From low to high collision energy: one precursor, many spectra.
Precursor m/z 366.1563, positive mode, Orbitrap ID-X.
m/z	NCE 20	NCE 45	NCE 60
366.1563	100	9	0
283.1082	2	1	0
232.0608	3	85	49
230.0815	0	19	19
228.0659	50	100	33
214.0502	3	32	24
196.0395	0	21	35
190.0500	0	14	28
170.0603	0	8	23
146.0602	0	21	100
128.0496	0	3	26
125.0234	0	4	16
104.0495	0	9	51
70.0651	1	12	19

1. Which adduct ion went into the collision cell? [M+H]+
2. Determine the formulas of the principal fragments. 230.0815 C13H12NO3+, 228.0659 C13H10NO3+, 214.0502 C12H8NO3+, 196.0395 C12H6NO2+, 190.0500 C10H8NO3+, 170.0603 C11H8NO+, 70.0651 C4H8N+
3. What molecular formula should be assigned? C19H19N5O3
4. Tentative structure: COc1cc(=O)n(-c2ccccc2)cc1C(=O)N1CCC(n2nccn2)C1
